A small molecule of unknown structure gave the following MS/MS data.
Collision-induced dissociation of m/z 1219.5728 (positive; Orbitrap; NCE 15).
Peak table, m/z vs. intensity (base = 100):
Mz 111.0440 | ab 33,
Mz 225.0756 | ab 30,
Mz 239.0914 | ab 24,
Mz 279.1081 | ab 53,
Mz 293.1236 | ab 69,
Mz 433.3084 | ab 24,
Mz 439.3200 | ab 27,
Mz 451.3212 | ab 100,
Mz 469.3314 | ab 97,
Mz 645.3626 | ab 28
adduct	[M+H-H2O]+
precursor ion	C58H91O27+
fragments	645.3626 C36H53O10+; 293.1236 C12H21O8+; 279.1081 C11H19O8+; 111.0440 C6H7O2+
formula	C58H92O28
class	Terpene glycosides
smiles	C12(C)CCC3(C(=O)OC4OCC(O)C(O)C4OC4OC(C)C(OC5OCC(O)C(OC6OC(C)C(O)C(O)C6O)C5O)C(O)C4O)CCC(C)(C)CC3C1=CCC1C3(C)CC(O)C(OC4OC(C(=O)O)C(O)C(O)C4O)C(C)(CO)C3C(O)CC12C
name	Butyroside C
reported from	Mimusops laurifolia, Mimusops elengi
